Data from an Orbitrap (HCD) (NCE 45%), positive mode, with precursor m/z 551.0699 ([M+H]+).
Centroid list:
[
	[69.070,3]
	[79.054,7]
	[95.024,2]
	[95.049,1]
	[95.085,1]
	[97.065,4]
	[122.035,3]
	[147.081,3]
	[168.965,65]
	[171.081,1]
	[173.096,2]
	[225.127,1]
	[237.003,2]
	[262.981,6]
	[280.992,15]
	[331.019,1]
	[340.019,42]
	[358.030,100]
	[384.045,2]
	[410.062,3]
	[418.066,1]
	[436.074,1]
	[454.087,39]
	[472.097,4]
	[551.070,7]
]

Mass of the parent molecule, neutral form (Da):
550.0634
Product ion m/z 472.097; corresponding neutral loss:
HNO2S
Formula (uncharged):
C21H23BrN6O5S
Unsaturation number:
13
Which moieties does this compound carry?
ketone, alcohol, aniline nitrogen, sulfonamide, benzene ring, pyrazole, pyrimidine
Compound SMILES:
NS(=O)(=O)OCC1CC(Nc2ncncc2C(=O)c2ccn(Cc3cccc(Br)c3)n2)CC1O
